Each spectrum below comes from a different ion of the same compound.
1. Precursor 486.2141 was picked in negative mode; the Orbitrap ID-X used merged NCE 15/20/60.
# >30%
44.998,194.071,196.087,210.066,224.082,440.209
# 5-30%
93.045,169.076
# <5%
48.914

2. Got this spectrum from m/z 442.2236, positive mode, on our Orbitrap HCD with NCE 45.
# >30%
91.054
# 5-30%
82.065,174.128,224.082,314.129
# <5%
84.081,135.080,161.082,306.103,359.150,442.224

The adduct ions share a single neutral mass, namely 441.2159 from 486.2141 as [M+HCOO]-; 441.2163 from 442.2236 as [M+H]+.
{"formula": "C26H27N5O2", "fragments": "from the [M+HCOO]- precursor, 440.209 C26H26N5O2-, 224.082 C13H10N3O-, 210.066 C12H8N3O-", "name": "N-(1-BENZYLPIPERIDIN-4-YL)-2-{2-OXO-3-PHENYL-1H,2H,3H-IMIDAZO[4,5-B]PYRIDIN-1-YL}ACETAMIDE", "smiles": "N(C(=O)Cn1c(=O)n(-c2ccccc2)c2ncccc21)C1CCN(Cc2ccccc2)CC1"}
